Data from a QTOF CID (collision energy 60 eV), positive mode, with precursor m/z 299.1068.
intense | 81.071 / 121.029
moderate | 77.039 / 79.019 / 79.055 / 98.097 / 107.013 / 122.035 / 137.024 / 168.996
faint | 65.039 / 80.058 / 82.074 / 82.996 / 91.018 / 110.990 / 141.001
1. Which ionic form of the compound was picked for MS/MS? [M+H]+
2. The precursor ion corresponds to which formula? C13H19N2O4S+
3. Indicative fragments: 77.039 = phenyl
4. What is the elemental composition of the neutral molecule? C13H18N2O4S
5. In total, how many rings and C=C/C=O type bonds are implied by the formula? 6
6. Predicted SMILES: NC1CCCCC1NS(=O)(=O)c1ccc2c(c1)OCO2
